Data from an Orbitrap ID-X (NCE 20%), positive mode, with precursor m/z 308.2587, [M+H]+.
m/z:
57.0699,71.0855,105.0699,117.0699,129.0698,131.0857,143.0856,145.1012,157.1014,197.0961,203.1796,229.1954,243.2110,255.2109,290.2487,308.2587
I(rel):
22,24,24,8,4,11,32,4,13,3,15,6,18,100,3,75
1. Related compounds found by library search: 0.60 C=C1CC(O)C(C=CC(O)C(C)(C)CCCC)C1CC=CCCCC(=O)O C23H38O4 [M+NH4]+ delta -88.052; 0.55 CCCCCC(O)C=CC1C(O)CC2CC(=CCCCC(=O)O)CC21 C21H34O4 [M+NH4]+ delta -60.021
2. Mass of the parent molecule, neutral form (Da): 307.2511
3. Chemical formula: C19H33NO2
4. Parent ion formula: C19H34NO2+
5. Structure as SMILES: CCCCCCCCc1ccc(CCC(N)(CO)CO)cc1
6. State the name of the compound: Fingolimod
